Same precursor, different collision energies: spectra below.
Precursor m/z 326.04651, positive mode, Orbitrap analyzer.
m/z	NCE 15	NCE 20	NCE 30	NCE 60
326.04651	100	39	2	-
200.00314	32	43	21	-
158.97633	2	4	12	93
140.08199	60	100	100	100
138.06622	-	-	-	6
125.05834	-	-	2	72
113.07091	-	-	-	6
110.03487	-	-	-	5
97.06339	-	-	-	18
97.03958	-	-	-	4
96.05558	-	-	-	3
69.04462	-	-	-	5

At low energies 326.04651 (C14H14Cl2N3O2+) dominates the spectrum; 140.08199 (C6H10N3O+) does so at high energies.
{"adduct": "[M+H]+", "formula": "C14H13Cl2N3O2", "smiles": "COc1cnc(N(C)C(=O)Cc2c(Cl)cccc2Cl)nc1"}
